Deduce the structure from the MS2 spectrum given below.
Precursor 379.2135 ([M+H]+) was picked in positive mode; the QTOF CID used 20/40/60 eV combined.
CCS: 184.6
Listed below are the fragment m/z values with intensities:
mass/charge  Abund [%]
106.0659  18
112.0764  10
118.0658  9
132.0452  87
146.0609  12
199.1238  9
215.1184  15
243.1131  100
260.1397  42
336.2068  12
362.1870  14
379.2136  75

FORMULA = C22H26N4O2
SMILES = NC(=O)N1CCC(C(=O)Nc2ccccc2CN2CCc3ccccc32)CC1
